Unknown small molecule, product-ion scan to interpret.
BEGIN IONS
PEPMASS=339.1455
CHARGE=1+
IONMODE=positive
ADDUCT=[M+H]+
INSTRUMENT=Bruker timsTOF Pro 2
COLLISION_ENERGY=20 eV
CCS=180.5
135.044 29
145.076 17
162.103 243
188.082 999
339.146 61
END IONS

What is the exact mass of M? 338.1379. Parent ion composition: C18H19N4O3+. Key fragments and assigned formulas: 188.082 C10H10N3O+; 162.103 C9H12N3+. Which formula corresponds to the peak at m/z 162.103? C9H12N3+. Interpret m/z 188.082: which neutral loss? C8H9NO2. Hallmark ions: 135.044 = methylenedioxybenzyl or methoxybenzoyl. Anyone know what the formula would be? C18H18N4O3. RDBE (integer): 12. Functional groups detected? urea, benzene ring, pyridine, imidazole. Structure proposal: O=C(NCCc1cn2ccccc2n1)NCc1ccc2c(c1)OCO2.
